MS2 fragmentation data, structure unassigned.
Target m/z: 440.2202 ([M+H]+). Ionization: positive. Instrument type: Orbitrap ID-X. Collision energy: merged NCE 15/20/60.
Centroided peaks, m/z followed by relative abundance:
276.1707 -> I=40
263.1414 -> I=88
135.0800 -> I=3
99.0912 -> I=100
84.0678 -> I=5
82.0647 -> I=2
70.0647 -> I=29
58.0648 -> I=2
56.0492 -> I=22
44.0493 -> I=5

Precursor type [M+H]+; M(neutral) = 440.2202 - 1.0073 = 439.2129 Da.
formula_candidates=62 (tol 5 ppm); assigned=C22H26FN7O2; error=-0.6 ppm; rdbe=13
The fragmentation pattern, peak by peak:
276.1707 C15H22N3O2+, loss of C7H5FN4
263.1414 C12H16FN6+, loss of C10H11NO2
99.0912 C5H11N2+, loss of C17H16FN5O2
70.0647 C4H8N+, loss of C18H19FN6O2
56.0492 C3H6N+, loss of C19H21FN6O2
Substructure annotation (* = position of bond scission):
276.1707 *CN1CCN(C(=O)NCCc2ccc(OC)cc2)CC1
263.1414 *N1CCN(Cc2nnnn2-c2cccc(F)c2)CC1
99.0912 *CN1CCN(*)CC1
With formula C22H26FN7O2, the structure that explains the spectrum is COc1ccc(CCNC(=O)N2CCN(Cc3nnnn3-c3cccc(F)c3)CC2)cc1.
